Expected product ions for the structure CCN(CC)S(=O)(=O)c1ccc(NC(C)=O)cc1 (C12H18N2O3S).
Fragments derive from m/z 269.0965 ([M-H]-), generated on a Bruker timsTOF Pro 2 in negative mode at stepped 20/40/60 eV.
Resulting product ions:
HIGH (> 30 %): 118.030 133.053 269.097
MID (5–30 %): 91.043 134.025 149.048 197.015
Ion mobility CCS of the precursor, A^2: 162.5
